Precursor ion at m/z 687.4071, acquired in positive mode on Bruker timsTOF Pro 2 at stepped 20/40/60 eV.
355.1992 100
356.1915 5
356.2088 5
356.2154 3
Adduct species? [2M+Na]+
neutral_monoisotopic_mass: 332.2100
What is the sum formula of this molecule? C19H28N2O3
